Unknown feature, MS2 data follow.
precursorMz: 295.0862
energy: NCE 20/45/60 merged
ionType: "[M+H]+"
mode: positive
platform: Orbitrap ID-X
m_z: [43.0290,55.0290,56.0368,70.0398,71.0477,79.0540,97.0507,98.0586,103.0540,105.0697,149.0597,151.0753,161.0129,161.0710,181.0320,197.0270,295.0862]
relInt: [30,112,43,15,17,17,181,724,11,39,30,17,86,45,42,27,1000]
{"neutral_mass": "294.0787", "precursor_ion": "C12H15N4O3S+", "fragments": "181.0320 C9H9O2S+; 161.0129 C3H5N4O2S+; 105.0697 C8H9+; 98.0586 C3H6N4+; 97.0507 C3H5N4+", "formula": "C12H14N4O3S", "rdbe": "8", "groups": "aniline nitrogen; sulfonamide; benzene ring", "smiles": "Cn1nncc1NS(=O)(=O)c1ccc2c(c1)CCCO2"}
